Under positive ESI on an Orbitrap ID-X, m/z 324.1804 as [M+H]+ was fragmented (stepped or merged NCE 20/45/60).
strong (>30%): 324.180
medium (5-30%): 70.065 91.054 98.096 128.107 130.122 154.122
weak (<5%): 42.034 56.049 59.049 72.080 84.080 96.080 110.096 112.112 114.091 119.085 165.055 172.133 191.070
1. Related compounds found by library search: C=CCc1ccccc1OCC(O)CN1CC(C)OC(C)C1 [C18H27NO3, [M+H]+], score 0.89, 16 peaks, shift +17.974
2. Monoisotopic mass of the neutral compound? 323.1733
3. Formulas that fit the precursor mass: C17H25NO5 (-0.5 ppm), C13H21F4N5 (-0.6 ppm), C10H25N7O3S (-2.6 ppm), C18H26FNOS (+3.7 ppm), C18H21N5O (-4.6 ppm); 12 CHNOPSFCl formulas within 5 ppm
4. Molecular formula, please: C17H25NO5
5. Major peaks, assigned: 154.122 C9H16NO+; 130.122 C7H16NO+; 128.107 C7H14NO+; 98.096 C6H12N+; 70.065 C4H8N+
6. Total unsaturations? 6
7. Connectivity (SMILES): C(=O)(OC)c1ccc(OCC(O)CN2CC(C)OC(C)C2)cc1
